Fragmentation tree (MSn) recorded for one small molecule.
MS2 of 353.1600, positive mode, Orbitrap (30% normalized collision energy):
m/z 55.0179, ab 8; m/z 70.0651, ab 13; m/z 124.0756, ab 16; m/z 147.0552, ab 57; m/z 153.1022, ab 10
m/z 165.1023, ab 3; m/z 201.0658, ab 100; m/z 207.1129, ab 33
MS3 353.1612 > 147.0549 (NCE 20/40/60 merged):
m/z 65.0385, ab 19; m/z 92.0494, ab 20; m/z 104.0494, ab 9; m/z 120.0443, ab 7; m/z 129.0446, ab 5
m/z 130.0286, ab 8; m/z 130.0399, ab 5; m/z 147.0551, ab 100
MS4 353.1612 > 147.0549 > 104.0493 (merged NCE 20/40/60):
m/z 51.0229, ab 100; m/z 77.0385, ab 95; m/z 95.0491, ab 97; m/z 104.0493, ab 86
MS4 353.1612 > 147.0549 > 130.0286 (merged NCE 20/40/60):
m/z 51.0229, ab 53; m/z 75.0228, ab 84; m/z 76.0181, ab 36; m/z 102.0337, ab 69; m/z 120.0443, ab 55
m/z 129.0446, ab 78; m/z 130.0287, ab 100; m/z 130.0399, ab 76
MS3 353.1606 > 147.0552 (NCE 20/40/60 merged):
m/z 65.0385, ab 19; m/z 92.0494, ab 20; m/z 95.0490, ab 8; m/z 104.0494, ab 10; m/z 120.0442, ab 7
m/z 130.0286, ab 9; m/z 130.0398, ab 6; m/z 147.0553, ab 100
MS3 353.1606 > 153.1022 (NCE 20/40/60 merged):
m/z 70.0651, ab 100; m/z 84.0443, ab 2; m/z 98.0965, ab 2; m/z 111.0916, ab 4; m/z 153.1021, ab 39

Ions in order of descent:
C19H21N4O3+ -(C11H14N2O2)-> C8H7N2O+ -(CHNO)-> C7H6N+
C19H21N4O3+ -(C11H14N2O2)-> C8H7N2O+ -(H3N)-> C8H4NO+
C19H21N4O3+ -(C11H8N2O2)-> C8H13N2O+
ADDUCT: [M+H]+
FORMULA: C19H20N4O3
SMILES: Cc1cc(C2CCCN2C(=O)CCn2cnc3ccccc3c2=O)no1
